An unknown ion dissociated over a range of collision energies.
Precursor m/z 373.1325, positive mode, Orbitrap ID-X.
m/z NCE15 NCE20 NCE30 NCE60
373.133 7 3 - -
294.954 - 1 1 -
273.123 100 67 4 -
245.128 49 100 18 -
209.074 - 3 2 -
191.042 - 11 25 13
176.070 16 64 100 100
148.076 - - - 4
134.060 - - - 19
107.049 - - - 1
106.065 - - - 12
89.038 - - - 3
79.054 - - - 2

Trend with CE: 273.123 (C15H17N2O3+) dominant early, 176.070 (C10H10NO2+) dominant late.
What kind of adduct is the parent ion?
[M+H]+
What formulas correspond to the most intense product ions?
273.123 C15H17N2O3+, 245.128 C14H17N2O2+, 176.070 C10H10NO2+, 134.060 C8H8NO+, 106.065 C7H8N+
Top-ranked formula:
C18H20N4O3S
In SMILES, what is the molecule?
CC(=O)NCc1ccc(C(=O)N2CCCC2C(=O)Nc2nccs2)cc1
